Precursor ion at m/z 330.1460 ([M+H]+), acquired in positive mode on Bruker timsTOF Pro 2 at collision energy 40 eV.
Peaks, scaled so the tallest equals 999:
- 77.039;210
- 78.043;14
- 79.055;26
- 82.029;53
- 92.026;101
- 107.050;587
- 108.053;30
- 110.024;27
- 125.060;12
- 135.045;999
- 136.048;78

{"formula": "C17H19N3O4", "smiles": "COc1cccc(C(=O)N2CCN(C(=O)c3conc3C)CC2)c1", "name": "1-(3-methoxybenzoyl)-4-(3-methyl-1,2-oxazole-4-carbonyl)piperazine"}
